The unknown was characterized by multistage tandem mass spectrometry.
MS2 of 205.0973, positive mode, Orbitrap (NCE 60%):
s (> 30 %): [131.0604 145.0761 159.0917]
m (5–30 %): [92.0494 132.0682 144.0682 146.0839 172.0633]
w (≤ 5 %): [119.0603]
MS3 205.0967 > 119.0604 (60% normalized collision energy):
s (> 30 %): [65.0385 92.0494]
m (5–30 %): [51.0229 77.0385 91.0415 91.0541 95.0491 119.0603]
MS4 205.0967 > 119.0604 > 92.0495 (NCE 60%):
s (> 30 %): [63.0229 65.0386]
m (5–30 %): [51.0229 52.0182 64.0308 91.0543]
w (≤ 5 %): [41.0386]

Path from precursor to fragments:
C11H13N2O2+ -(C4H6O2)-> C7H7N2+ -(CHN)-> C6H6N+
Which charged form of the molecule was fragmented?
[M+H]+
What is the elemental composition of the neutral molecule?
C11H12N2O2
Candidate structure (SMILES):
CCc1nc2ccccc2n1CC(=O)O
